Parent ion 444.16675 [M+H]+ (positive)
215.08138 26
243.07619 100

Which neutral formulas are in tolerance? C24H21N5O4 (+0.3 ppm), C21H25ClF3N3O2 (+1.7 ppm), C10H23F5N9O3P (+3.0 ppm), C20H29NO8S (-4.3 ppm); 100 CHNOPSFCl formulas within 5 ppm
What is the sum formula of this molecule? C24H21N5O4
Annotation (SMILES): c1ccc(NC(=O)Cn2nc(-c3ccccc3OC)ccc2=O)c(-c2ccc(=O)n(C)n2)c1
Which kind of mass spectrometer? Orbitrap ID-X
Collision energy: NCE 20
